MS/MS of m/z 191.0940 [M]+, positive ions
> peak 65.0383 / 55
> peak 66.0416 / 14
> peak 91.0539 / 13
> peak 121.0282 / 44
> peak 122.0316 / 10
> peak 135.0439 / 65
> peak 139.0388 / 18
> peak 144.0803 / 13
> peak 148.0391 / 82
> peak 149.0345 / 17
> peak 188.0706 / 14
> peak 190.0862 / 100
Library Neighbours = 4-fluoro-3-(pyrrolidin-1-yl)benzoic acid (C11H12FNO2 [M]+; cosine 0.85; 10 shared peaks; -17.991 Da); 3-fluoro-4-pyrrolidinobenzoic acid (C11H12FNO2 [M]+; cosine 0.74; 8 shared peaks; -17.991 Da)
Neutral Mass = 191.0946
Formula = C11H13NO2
Fragments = 190.0862 C11H12NO2+, 148.0391 C8H6NO2+, 135.0439 C8H7O2+
Smiles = O=C(O)c1cccc(N2CCCC2)c1
Instrument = Orbitrap ID-X
Collision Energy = NCE 60%
